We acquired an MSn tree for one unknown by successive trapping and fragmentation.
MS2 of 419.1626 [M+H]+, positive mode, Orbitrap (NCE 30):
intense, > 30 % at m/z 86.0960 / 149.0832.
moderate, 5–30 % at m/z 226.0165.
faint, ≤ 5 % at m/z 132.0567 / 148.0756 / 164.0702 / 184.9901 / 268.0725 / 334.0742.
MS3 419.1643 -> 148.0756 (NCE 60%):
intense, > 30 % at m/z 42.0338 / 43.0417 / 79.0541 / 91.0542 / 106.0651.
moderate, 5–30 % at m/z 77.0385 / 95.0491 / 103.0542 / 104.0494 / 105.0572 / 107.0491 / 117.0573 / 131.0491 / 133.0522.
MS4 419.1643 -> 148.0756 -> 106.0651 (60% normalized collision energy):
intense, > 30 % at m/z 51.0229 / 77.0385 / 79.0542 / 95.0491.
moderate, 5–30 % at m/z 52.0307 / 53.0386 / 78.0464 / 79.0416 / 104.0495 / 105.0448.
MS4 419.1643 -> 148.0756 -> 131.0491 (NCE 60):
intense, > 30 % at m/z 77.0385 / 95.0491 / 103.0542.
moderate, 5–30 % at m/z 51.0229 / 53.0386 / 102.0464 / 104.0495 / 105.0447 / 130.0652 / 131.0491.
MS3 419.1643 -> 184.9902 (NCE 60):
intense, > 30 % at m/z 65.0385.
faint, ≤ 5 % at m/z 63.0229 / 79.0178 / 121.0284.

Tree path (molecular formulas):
C21H27N2O5S+ -(C12H17NO4S)-> C9H10NO+ -(C2H2O)-> C7H8N+
C21H27N2O5S+ -(C12H17NO4S)-> C9H10NO+ -(H3N)-> C9H7O+
C21H27N2O5S+ -(C14H22N2O)-> C7H5O4S+
Molecular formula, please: C21H26N2O5S. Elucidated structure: COc1ccccc1C(CNS(=O)(=O)c1ccc2c(c1)OCO2)N1CCCCC1.
